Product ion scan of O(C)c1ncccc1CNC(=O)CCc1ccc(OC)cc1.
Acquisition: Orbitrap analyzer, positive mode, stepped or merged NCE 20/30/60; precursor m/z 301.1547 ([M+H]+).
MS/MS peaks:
122.060 100 C7H8NO+
110.060 84 C6H8NO+
301.155 32 C17H21N2O3+
108.044 30 C6H6NO+
121.065 24 C8H9O+
94.065 14 C6H8N+
139.086 12 C7H11N2O+
92.049 8 C6H6N+
135.080 6 C9H11O+
80.049 6 C5H6N+
125.071 5 C6H9N2O+
65.038 5 C5H5+
